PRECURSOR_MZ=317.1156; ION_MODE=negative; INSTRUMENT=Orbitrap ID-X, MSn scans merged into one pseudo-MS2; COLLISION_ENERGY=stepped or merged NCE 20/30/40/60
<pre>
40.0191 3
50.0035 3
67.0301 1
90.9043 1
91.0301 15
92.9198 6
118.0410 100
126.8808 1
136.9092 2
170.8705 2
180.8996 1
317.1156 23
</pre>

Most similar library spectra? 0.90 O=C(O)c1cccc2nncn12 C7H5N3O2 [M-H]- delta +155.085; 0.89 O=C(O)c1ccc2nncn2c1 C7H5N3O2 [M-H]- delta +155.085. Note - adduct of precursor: [M-H]-. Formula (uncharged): C17H14N6O. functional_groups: amide, benzene ring, imidazole, pyrazole. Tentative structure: Cc1cc(NC(=O)c2ccc3nccn3n2)n(-c2ccccc2)n1.
